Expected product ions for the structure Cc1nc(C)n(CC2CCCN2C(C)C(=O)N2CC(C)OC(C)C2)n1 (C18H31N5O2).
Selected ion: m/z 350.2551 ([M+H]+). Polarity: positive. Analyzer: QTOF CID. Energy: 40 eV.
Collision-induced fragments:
82.065	0.02 C5H8N+
110.097	1.00 C7H12N+
112.113	0.02 C7H14N+
126.092	0.12 C7H12NO+
128.108	0.07 C7H14NO+
138.092	0.06 C8H12NO+
142.123	0.10 C8H16NO+
207.162	0.08 C11H19N4+
253.192	0.09 C14H25N2O2+
CCS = 187.5
